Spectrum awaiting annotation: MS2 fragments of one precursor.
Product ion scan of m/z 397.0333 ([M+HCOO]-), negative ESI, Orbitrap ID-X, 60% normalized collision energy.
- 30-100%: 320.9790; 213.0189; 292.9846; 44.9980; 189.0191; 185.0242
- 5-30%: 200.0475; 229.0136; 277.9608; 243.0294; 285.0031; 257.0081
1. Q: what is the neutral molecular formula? C16H13ClO7
2. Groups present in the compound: ketone, phenol, alcohol, methoxy, benzene ring
3. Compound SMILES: COC1=C(Cl)C(C)(O)c2c(oc(=O)c3c(O)cc(OC)cc23)C1=O
4. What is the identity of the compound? (1R)-2-chloro-1,7-dihydroxy-3,9-dimethoxy-1-methylbenzo[c]chromene-4,6-dione
